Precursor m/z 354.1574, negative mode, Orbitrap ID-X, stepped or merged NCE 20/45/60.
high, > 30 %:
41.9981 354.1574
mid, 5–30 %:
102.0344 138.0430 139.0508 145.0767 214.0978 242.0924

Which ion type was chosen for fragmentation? [M-H]-
Anyone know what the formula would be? C18H21N5O3
What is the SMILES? CN(C)c1cc(C#N)cc(C(=O)N2CCC3(CC2)NC(=O)N(C)C3=O)c1
